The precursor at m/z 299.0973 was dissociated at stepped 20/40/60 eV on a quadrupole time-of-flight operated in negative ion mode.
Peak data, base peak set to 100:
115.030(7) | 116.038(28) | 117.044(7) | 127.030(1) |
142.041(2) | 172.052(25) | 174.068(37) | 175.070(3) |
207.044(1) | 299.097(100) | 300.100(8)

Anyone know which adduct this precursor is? [M-H]-. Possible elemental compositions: C15H16N4OS (+0.3 ppm), C10H19F2N2O4P (-1.6 ppm), C13H18FN2O3P (+2.2 ppm), C13H21N2O2PS (-5.2 ppm); 41 CHNOPSFCl formulas within 10 ppm. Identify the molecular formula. C15H16N4OS. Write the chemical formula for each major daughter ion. 174.068 C9H8N3O-; 172.052 C9H6N3O-; 116.038 C7H4N2-; 115.030 C7H3N2-. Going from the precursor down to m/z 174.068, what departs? C6H7NS. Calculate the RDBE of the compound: 10. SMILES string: CCc1ncc(CN(C)C(=O)c2ccc3[nH]cnc3c2)s1.
